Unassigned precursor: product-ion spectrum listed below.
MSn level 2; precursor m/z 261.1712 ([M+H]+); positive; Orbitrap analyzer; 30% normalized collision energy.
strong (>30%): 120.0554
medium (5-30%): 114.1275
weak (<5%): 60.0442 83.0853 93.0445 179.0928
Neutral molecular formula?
C14H20N4O
Molecular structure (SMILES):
CN(C(=O)C1NCc2ncncc21)C1CCCCC1
